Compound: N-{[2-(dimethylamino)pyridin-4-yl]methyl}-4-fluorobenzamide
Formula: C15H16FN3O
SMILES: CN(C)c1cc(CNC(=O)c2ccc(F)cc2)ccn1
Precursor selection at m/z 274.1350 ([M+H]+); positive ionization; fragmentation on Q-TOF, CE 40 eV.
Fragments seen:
120.0688 18 C7H8N2+
123.0249 100 C7H4FO+
123.0925 18
135.0926 25
136.0878 34
136.1003 39
151.1112 26
274.1358 19 C15H17FN3O+
Ion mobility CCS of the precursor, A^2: 167.0
